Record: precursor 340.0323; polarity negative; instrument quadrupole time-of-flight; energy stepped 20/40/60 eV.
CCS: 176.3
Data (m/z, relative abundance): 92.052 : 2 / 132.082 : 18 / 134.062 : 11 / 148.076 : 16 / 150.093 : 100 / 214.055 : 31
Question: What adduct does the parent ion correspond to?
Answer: [M-H]-
Question: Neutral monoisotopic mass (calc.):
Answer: 341.0392
Question: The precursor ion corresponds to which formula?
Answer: C14H14NO5S2-
Question: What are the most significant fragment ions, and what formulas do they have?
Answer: 214.055 C9H12NO3S-, 150.093 C9H12NO-, 148.076 C9H10NO-, 134.062 C8H8NO-, 132.082 C9H10N-
Question: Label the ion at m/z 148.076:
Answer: C9H10NO-
Question: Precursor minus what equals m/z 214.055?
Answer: C5H2O2S
Question: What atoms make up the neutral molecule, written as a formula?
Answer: C14H15NO5S2
Question: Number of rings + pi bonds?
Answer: 8
Question: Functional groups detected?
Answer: carboxylic acid; alcohol; aniline nitrogen; sulfonamide; benzene ring; thiophene
Question: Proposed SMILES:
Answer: CC(O)CN(c1ccccc1)S(=O)(=O)c1cc(C(=O)O)cs1
